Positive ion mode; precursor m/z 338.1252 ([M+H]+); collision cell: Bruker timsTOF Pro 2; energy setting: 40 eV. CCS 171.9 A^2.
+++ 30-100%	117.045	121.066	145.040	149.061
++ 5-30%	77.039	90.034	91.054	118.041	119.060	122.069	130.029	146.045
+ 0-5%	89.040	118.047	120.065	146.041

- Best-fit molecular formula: C17H15N5O3
- What's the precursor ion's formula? C17H16N5O3+
- Neutral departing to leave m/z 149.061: C8H7N5O
- Which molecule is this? methyl 4-({[3-(1H-1,2,3,4-tetrazol-1-yl)phenyl]formamido}methyl)benzoate
- Output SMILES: COC(=O)c1ccc(CNC(=O)c2cccc(-n3cnnn3)c2)cc1
